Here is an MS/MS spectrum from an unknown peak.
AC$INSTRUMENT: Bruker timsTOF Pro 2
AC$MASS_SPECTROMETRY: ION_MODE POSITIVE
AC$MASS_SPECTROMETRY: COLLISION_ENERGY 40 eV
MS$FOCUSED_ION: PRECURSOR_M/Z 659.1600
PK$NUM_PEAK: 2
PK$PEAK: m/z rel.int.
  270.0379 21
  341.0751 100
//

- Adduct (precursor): [2M+Na]+
- Determine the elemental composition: C15H14N2O6
- In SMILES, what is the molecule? CC(NC(=O)c1ncoc1-c1ccc2c(c1)OCCO2)C(=O)O
